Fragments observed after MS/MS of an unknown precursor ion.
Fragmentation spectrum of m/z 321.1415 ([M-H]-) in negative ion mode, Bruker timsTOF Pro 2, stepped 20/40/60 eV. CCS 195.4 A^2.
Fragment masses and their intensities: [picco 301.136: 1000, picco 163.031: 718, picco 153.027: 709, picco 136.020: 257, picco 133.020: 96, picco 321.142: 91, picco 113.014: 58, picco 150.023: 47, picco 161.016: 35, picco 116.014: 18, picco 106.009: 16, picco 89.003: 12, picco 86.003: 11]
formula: C17H20F2N2O2
groups: alcohol; aniline nitrogen; nitrile; benzene ring; aryl fluoride
smiles: N#Cc1cc(F)c(NCC2CCC3(CCOCC3)C2O)c(F)c1
name: 3,5-difluoro-4-[({1-hydroxy-8-oxaspiro[4.5]decan-2-yl}methyl)amino]benzonitrile
